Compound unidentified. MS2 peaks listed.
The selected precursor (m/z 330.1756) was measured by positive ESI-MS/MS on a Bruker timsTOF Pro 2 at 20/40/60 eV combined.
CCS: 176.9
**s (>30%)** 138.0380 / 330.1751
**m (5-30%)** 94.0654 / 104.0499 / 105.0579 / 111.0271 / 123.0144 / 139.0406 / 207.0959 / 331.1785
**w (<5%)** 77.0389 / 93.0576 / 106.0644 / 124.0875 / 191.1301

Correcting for [M+H]+, the parent compound comes out at 330.1756 - 1.0073 = 329.1683 Da.
Of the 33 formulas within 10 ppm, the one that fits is C17H23N5S (+2.8 ppm, RDBE 9).
Candidate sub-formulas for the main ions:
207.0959 C11H15N2S+, loss of C6H9N3
138.0380 C7H8NS+, loss of C10H16N4
124.0875 C6H10N3+, loss of C11H14N2S
123.0144 C6H5NS+, loss of C11H19N4
94.0654 C6H8N+, loss of C11H16N4S
Portions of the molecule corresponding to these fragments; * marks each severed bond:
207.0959 *C1CCN(Cc2cnc(C3CC3)s2)C1
138.0380 *Cc1cnc(C2CC2)s1
124.0875 *N(C)Cc1ncccn1
123.0144 *c1cnc(C2CC2)s1
Formula C17H23N5S - structure CN(Cc1ncccn1)C1CCN(Cc2cnc(C3CC3)s2)C1.
